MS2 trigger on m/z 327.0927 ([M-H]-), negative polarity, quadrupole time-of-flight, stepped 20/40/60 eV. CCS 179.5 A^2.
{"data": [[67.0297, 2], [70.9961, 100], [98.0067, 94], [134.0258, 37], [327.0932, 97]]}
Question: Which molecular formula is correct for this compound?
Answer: C16H16N4O2S
Question: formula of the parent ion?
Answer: C16H15N4O2S-
Question: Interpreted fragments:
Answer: 134.0258 C7H4NO2-, 98.0067 C4H4NS-
Question: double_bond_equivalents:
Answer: 11
Question: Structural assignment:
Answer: c1cc(NC(=O)c2scnc2C)cc(OCCn2ccnc2)c1
